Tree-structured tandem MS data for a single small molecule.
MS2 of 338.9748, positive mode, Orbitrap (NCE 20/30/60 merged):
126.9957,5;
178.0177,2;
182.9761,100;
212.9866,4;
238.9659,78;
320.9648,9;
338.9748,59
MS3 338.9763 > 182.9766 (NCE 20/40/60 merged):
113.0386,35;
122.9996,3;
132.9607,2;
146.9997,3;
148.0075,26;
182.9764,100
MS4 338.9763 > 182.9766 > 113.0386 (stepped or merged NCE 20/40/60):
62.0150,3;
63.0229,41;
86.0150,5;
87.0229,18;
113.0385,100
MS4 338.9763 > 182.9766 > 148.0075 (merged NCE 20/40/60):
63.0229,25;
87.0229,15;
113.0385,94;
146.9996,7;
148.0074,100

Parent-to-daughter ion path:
C14H9Cl2N2O2S+ -(C5H4N2O2S)-> C9H5Cl2+ -(Cl)-> C9H5Cl+
1. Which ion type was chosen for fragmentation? [M+H]+
2. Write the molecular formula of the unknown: C14H8Cl2N2O2S
3. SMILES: O=C(Nc1nccs1)c1ccc(-c2ccc(Cl)cc2Cl)o1
